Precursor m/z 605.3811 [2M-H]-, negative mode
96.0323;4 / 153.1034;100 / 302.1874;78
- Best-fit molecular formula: C17H25N3O2
- Proposed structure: C(C)(C)Cn1[nH]c(CC(=O)NC2C3C4CCC(C4)C23)cc1=O
- Instrument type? Bruker timsTOF Pro 2
- Collision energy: 60 eV
- CCS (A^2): 251.1
